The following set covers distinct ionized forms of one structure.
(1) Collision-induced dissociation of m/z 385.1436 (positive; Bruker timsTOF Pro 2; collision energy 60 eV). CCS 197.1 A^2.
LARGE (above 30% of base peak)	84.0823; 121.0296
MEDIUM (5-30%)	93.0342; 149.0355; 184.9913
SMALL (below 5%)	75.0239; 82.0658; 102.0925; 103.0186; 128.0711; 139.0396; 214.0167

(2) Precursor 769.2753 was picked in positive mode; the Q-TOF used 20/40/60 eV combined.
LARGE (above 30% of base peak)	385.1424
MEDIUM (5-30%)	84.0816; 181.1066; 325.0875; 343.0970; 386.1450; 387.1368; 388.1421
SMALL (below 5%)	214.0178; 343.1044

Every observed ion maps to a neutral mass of 384.1363 from 385.1436 as [M+H]+, 384.1340 from 769.2753 as [2M+H]+.
{"formula": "C17H24N2O6S", "fragments": "from the [2M+H]+ precursor, 385.1424 C17H25N2O6S+, 214.0178 C8H8NO4S+, 84.0816 C5H10N+", "smiles": "CC(C)OC1CCN(C(=O)CNS(=O)(=O)c2ccc(C(=O)O)cc2)CC1"}
